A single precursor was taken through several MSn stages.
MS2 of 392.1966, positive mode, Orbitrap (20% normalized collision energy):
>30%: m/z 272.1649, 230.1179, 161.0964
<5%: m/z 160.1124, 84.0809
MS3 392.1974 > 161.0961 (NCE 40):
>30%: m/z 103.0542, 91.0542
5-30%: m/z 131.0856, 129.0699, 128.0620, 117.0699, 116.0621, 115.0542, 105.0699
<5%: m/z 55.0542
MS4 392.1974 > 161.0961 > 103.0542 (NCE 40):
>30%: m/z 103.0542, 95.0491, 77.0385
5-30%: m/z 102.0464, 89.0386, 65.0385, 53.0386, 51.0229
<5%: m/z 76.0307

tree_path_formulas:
C23H26N3O3+ -(C12H13N3O2)-> C11H13O+ -(C3H6O)-> C8H7+
- Precursor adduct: [M+H]+
- What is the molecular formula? C23H25N3O3
- What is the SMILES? N#Cc1cccnc1OC1CCN(C(=O)C2(c3ccccc3)CCOCC2)CC1
